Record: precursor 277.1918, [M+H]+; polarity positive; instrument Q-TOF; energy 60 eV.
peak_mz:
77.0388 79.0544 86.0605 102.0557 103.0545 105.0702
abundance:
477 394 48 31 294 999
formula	C16H24N2O2
smiles	c1ccc(CNC(=O)CN(C(C)C)C2COC2)cc1C
